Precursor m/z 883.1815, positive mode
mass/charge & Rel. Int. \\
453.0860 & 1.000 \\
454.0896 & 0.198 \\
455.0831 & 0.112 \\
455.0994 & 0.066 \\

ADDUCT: [2M+Na]+
NEUTRAL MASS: 430.0963
FORMULA: C21H20Cl2N4O2
INSTRUMENT: Bruker timsTOF Pro 2
COLLISION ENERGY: 40 eV
CCS: 275.6
